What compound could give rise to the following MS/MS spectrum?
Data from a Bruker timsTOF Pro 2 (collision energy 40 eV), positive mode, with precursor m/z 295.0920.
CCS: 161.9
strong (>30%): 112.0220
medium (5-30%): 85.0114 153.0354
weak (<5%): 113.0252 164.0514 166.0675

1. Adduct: [M+H]+
2. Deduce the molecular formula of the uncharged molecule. C14H15FN2O2S
3. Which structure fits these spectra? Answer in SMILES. Cc1ncsc1CN(C)Cc1ccc(F)cc1C(=O)O
4. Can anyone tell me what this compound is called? 5-fluoro-2-({methyl[(4-methyl-1,3-thiazol-5-yl)methyl]amino}methyl)benzoic acid
